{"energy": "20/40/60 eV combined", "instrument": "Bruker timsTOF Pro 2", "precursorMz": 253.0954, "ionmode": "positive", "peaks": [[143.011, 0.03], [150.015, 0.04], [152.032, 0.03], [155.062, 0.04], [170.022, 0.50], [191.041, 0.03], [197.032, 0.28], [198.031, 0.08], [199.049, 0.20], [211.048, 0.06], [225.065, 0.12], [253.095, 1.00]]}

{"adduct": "[M+H-CH3OH]+", "formula": "C14H15F3N2O", "smiles": "C1(OC)CCN(c2ccc(C#N)c(C(F)(F)F)c2)CC1", "name": "4-(4-methoxypiperidin-1-yl)-2-(trifluoromethyl)benzonitrile"}
